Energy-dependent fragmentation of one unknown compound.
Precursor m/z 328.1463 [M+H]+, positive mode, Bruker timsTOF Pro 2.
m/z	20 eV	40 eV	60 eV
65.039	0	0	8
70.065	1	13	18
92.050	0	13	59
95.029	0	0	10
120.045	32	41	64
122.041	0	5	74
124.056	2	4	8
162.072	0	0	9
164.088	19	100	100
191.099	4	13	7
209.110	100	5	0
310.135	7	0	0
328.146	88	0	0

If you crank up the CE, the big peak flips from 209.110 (C11H14FN2O+) to 164.088 (C10H11FN+).
1. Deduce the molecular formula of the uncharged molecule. C18H18FN3O2
2. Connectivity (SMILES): O=C(Cc1cccnc1)NC1CCCN(c2ccccc2F)C1=O
